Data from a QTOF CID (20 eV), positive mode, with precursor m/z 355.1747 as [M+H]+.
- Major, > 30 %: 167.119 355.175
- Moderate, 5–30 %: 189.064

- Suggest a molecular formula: C17H21F3N4O
- Can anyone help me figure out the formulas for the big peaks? 189.064 C8H8F3N2+; 167.119 C9H15N2O+
- Predicted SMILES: Cn1nccc1C1OCCCC1CNCc1ccnc(C(F)(F)F)c1
